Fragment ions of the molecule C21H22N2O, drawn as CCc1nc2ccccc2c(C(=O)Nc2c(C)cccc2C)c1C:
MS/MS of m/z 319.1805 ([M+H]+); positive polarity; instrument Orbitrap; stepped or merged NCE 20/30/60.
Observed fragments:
143.073: 58, 156.081: 70, 170.096: 278, 171.104: 462, 181.064: 176, 188.107: 150, 248.107: 148, 319.180: 1000
